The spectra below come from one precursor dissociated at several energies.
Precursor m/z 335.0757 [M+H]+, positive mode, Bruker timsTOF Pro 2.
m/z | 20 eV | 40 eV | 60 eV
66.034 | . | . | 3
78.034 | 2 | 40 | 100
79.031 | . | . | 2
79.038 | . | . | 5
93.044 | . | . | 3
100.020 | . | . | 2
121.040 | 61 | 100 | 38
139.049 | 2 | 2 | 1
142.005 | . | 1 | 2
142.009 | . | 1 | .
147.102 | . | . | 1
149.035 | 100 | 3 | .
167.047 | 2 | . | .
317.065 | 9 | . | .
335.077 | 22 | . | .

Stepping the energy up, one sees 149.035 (C7H5N2O2+) lose its lead to 78.034 (C5H4N+).
Empirical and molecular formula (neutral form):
C15H9F3N4O2
Structure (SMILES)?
N#Cc1ccc(NC(=O)c2ccc(C(N)=O)cn2)cc1C(F)(F)F
